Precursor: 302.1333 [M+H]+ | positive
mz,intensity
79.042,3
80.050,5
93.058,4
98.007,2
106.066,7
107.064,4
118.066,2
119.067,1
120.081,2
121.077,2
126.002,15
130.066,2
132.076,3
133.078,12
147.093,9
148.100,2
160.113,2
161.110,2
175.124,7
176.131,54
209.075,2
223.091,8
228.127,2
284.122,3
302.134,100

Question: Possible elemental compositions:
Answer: C16H19N3OS (+3.8 ppm), C14H21FNO3P (+5.7 ppm), C12H25ClFNO2S (-6.1 ppm); 31 CHNOPSFCl formulas within 10 ppm
Question: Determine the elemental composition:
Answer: C16H19N3OS
Question: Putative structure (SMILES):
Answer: Cc1nc(C(=O)N2CCCCCC2c2ccncc2)cs1
Question: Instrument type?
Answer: Bruker timsTOF Pro 2
Question: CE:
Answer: 20/40/60 eV combined
Question: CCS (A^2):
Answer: 174.0
